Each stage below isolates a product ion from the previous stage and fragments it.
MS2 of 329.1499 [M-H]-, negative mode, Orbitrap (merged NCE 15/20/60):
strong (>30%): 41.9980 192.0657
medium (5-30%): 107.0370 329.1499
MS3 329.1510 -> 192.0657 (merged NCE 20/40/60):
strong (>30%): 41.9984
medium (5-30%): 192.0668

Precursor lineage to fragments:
C18H21N2O4- -(C8H11NO)-> C10H10NO3-
Formula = C18H22N2O4
Smiles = CCOc1ccc(NC(=O)NCC2(O)CCCc3occc32)cc1
